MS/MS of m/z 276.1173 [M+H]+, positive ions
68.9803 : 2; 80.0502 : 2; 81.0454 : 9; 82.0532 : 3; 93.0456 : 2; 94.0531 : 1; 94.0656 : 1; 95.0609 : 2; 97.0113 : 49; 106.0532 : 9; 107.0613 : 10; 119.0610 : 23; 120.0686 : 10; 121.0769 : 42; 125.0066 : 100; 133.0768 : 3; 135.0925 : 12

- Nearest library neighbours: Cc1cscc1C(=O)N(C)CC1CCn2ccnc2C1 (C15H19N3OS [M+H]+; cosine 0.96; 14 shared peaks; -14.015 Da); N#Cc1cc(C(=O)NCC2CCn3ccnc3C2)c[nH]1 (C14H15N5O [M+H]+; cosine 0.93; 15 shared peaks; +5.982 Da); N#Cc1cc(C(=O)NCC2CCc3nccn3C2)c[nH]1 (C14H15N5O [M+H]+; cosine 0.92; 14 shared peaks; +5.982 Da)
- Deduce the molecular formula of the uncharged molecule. C14H17N3OS
- Can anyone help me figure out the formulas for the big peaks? 135.0925 C8H11N2+; 125.0066 C6H5OS+; 121.0769 C7H9N2+; 120.0686 C7H8N2+; 119.0610 C7H7N2+; 107.0613 C6H7N2+; 97.0113 C5H5S+; 81.0454 C4H5N2+
- Molecular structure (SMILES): Cc1cscc1C(=O)NCC1CCn2ccnc2C1
- Instrument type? Bruker timsTOF Pro 2
- Collision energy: 60 eV
- CCS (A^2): 162.9
